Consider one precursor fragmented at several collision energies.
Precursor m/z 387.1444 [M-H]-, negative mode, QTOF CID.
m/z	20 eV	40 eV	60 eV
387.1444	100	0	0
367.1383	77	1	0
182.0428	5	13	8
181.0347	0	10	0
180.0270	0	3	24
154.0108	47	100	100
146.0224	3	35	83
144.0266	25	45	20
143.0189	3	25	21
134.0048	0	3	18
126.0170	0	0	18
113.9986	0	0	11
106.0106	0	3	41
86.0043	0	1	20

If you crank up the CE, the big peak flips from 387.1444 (C20H18F3N4O-) to 154.0108 (C7H2F2NO-).
What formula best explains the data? C20H19F3N4O. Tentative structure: Cc1nn(-c2ccccc2)c(C)c1NC(C)C(=O)Nc1ccc(F)c(F)c1F. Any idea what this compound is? 2-[(3,5-dimethyl-1-phenyl-1H-pyrazol-4-yl)amino]-N-(2,3,4-trifluorophenyl)propanamide.
